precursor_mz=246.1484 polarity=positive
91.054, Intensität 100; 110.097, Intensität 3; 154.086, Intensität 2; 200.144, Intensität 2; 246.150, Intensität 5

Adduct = [M+H]+
Candidate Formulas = C10H20ClN5 (+1.6 ppm), C15H19NO2 (-1.9 ppm), C10H19F4NO (+3.5 ppm), C8H16FN7O (+4.4 ppm), C8H19N7S (-4.7 ppm)
Formula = C15H19NO2
Precursor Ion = C15H20NO2+
Diagnostic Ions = 91.054 = benzyl/tropylium
Smiles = O=C(OCc1ccccc1)C1CC2CCCC2N1
Instrument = Orbitrap ID-X
Collision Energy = NCE 30%
